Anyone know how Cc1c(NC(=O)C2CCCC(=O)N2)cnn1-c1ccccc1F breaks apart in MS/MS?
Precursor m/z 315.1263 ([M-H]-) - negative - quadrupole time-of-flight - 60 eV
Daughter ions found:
# Dominant, >30%
148.058,145.043,145.040,120.026,110.042
# Intermediate, 5-30%
116.051,116.047,110.048 [C5H6N2O-],108.046,102.035,96.044,95.029
